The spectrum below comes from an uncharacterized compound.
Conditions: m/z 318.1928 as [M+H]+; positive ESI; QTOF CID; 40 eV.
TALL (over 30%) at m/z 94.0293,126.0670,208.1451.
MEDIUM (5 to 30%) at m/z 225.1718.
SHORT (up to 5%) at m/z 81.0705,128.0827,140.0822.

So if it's [M+H]+, the molecule itself is 318.1928 - 1.0073 = 317.1855 Da.
Of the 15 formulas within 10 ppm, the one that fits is C16H23N5O2 (+1.1 ppm, RDBE 8).
Fragment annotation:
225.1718 C11H21N4O+, loss of C5H3NO
208.1451 C11H18N3O+, loss of C5H6N2O
128.0827 C5H10N3O+, loss of C11H14N2O
126.0670 C5H8N3O+, loss of C11H16N2O
94.0293 C5H4NO+, loss of C11H20N4O
The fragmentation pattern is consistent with c1cc(C(=O)NC2CCCCC2Cc2nn(C)c(=O)n2C)c[nH]1, formula C16H23N5O2.
